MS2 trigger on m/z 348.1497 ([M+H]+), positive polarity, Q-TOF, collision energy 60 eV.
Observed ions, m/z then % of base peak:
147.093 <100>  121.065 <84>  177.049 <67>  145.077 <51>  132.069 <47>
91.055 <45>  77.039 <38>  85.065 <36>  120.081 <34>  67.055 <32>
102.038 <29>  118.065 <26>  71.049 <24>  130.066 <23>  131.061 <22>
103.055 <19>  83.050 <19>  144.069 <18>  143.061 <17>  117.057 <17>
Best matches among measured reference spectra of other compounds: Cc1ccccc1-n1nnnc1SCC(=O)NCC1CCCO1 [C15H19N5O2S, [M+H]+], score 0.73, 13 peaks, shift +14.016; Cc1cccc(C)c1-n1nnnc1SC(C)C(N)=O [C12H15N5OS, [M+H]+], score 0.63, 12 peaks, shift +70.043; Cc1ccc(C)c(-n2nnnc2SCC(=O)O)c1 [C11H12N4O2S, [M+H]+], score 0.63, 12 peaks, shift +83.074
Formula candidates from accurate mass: C16H21N5O2S (+2.4 ppm), C12H27ClFN3O3S (-6.2 ppm), C12H25Cl2F2N5 (-8.9 ppm), C21H21N3S (-9.2 ppm), C14H20F3N5S (+9.4 ppm); 64 CHNOPSFCl formulas within 10 ppm
Neutral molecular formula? C16H21N5O2S
Annotated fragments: 103.055 C8H7+, 102.038 C4H8NS+, 91.055 C7H7+, 85.065 C5H9O+, 83.050 C5H7O+, 77.039 C6H5+, 71.049 C4H7O+, 67.055 C5H7+
Name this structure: 2-{[1-(2,5-dimethylphenyl)-1H-1,2,3,4-tetrazol-5-yl]sulfanyl}-N-[(oxolan-2-yl)methyl]acetamide
Structural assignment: c1(C)ccc(C)cc1-n1nnnc1SCC(=O)NCC1CCCO1
